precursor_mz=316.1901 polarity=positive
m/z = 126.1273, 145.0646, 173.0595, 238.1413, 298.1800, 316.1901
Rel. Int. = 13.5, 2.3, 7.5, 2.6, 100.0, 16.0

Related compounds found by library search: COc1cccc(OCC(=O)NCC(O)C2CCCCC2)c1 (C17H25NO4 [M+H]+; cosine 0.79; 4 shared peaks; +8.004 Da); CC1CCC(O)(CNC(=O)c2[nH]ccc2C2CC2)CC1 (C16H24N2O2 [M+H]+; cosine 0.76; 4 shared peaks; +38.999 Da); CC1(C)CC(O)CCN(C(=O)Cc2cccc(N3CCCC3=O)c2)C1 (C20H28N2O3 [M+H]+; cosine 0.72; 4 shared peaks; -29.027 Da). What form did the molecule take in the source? [M+H]+. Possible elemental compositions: C17H27F2NS (-1.3 ppm), C19H25NO3 (-2.0 ppm), C10H27FN5O3P (-2.3 ppm), C12H22FN7O2 (+2.9 ppm); 11 CHNOPSFCl formulas within 5 ppm. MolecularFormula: C19H25NO3. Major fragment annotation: 298.1800 C19H24NO2+, 173.0595 C11H9O2+, 126.1273 C8H16N+. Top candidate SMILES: O=C(O)C(CC(=O)N1CC2CCCCC2C1)Cc1ccccc1. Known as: Mitiglinide. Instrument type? Orbitrap ID-X. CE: 20% (normalized).
